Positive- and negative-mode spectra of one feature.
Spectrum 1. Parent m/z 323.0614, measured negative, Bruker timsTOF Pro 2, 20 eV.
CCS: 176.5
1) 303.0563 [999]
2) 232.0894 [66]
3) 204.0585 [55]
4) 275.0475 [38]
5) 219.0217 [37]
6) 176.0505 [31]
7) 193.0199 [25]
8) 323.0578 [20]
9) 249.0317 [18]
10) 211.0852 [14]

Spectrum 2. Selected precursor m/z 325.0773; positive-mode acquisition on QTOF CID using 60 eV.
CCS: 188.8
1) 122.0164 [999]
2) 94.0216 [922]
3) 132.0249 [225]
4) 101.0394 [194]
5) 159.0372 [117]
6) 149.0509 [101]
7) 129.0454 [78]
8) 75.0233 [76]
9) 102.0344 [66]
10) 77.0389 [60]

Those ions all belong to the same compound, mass 324.0687 from 323.0614 as [M-H]-, 324.0700 from 325.0773 as [M+H]+.
Best-fit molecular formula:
C13H13FN4O3S
MS2 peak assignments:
from the [M-H]- precursor, 303.0563 C13H11N4O3S-
Suggested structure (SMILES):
O=C(Nc1cn[nH]c1)c1ccc(F)c(S(=O)(=O)NC2CC2)c1
Proper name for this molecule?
3-(cyclopropylsulfamoyl)-4-fluoro-N-(1H-pyrazol-4-yl)benzamide
